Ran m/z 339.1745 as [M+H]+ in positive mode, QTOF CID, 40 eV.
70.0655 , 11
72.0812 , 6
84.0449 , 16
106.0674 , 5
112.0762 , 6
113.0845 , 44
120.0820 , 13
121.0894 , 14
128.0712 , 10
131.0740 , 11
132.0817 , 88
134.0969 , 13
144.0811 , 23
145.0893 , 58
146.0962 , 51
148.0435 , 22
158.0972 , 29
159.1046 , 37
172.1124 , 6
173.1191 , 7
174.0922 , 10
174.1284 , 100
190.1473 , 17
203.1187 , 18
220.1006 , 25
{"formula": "C17H26N2O3S", "precursor_ion": "C17H27N2O3S+", "fragments": "174.1284 C12H16N+; 146.0962 C10H12N+; 145.0893 C10H11N+; 132.0817 C9H10N+; 113.0845 C6H11NO+", "smiles": "CCCS(=O)(=O)CC(=O)N1Cc2ccccc2N(C)CC1CC"}
